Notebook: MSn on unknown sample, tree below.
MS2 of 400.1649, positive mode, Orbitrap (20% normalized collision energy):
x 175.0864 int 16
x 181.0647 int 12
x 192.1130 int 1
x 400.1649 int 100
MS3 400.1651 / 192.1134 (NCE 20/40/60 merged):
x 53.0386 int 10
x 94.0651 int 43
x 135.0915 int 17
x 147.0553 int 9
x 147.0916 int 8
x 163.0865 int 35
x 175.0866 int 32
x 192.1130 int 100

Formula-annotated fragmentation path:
C24H22N3O3+, minus C14H8O2 gives C10H14N3O+
{"adduct": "[M+H]+", "formula": "C24H21N3O3", "smiles": "Cn1cc(-c2ccco2)nc1CCNC(=O)C1c2ccccc2Oc2ccccc21"}
